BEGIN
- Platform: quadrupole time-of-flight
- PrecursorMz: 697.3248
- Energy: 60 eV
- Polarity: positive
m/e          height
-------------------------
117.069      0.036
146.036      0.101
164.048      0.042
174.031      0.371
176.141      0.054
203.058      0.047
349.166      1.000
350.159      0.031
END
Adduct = [2M+H]+
Neutral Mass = 348.1586
Formula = C20H20N4O2
Groups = amide; benzene ring; pyridine; piperidine; pyrimidine
Smiles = c1ccccc1CC1CCN(C(=O)c2cc3c(=O)[nH]cnc3cn2)CC1
